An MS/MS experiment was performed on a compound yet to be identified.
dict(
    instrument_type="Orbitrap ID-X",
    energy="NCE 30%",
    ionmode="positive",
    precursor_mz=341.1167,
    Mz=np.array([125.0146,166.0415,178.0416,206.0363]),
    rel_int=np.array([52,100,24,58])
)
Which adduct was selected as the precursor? [M+H]+
neutral_monoisotopic_mass: 340.1091
Parent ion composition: C18H18ClN4O+
Fragment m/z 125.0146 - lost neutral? C11H12N4O
Signature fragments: 125.0146 = chlorobenzyl
So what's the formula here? C18H17ClN4O
Molecular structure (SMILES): Cc1cccc(NC(=O)c2nnn(-c3cc(C)ccc3Cl)c2C)c1
